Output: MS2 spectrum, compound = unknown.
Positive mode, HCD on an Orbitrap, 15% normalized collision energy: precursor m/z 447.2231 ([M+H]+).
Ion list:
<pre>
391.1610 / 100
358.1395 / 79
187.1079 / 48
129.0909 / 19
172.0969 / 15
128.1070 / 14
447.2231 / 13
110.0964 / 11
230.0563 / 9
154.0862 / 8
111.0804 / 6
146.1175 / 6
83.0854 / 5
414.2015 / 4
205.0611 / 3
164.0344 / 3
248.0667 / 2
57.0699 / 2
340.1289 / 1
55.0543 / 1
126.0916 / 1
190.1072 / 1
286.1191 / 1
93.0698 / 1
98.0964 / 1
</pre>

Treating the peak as [M+H]+ leaves a neutral of 447.2231 - 1.0073 = 446.2158 Da.
5 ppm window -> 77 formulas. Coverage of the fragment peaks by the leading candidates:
C14H33F2N8O2PS +1.2 ppm, 100%
C22H30N4O6 -1.6 ppm, 100%
C21H36FN2O3PS -2.3 ppm, 100%
Candidate C22H30N4O6 preferred (-1.6 ppm, RDBE 10); candidates such as C14H33F2N8O2PS achieve the same coverage only with more heteroatom kinds.
So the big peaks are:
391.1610 C18H23N4O6+, loss of butene (C4H8)
358.1395 C18H20N3O5+, loss of C4H11NO
187.1079 C8H15N2O3+, loss of C14H16N2O3
172.0969 C8H14NO3+, loss of C14H17N3O3
129.0909 C7H13O2+, loss of C15H18N4O4
Parts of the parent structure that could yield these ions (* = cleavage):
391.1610 *OC(=O)Nc1ccc(-c2cc(C(=O)NCCCCCCC(=O)NO)no2)cc1
358.1395 *OC(=O)Nc1ccc(-c2cc(C(=O)NCCCCCCC(*)=O)no2)cc1
187.1079 *C(=O)NCCCCCCC(=O)NO
Match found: C22H30N4O6 / CC(C)(C)OC(=O)Nc1ccc(-c2cc(C(=O)NCCCCCCC(=O)NO)no2)cc1
Identify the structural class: Benzenoids > Benzene and substituted derivatives > Phenylcarbamic acid esters
